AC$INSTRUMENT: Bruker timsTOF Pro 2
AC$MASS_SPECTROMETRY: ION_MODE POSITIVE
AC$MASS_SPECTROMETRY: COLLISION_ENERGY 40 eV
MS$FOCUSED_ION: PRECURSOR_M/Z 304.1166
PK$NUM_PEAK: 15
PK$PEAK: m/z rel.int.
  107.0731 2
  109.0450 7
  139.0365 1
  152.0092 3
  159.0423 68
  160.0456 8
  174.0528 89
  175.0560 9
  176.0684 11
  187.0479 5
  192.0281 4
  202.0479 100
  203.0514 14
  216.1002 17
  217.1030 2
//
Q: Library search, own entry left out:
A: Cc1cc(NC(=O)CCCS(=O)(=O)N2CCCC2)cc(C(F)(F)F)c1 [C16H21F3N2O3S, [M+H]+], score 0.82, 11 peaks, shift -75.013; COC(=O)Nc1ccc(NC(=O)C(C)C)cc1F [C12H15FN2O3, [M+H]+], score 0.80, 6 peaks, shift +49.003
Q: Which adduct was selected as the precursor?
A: [M+H]+
Q: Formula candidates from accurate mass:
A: C8H21N3O7S (-2.3 ppm), C14H16F3NO3 (+3.6 ppm), C12H13N7O3 (+4.4 ppm), C12H13F4N5 (-4.6 ppm), C17H15F2NO2 (+7.4 ppm); 42 CHNOPSFCl formulas within 10 ppm
Q: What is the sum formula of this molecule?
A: C14H16F3NO3
Q: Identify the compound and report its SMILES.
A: Cc1ccc(C(F)(F)F)cc1NC(=O)CC(C)(C)C(=O)O
Q: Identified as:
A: 2,2-dimethyl-3-{[2-methyl-5-(trifluoromethyl)phenyl]carbamoyl}propanoic acid
